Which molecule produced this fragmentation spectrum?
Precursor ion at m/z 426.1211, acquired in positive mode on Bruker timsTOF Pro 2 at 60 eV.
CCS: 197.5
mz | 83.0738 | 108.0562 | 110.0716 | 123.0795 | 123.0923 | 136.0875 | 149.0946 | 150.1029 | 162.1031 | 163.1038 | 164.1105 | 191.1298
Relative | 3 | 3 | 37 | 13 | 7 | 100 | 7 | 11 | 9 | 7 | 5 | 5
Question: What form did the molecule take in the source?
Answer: [M+H]+
Question: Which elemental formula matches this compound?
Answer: C18H18F3N5O2S
Question: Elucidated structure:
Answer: C1CCN(S(=O)(=O)c2ccc(C#N)c(C(F)(F)F)c2)CC1c1nnc2n1CCC2
Question: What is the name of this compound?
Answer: 4-[(3-{5H,6H,7H-pyrrolo[2,1-c][1,2,4]triazol-3-yl}piperidin-1-yl)sulfonyl]-2-(trifluoromethyl)benzonitrile
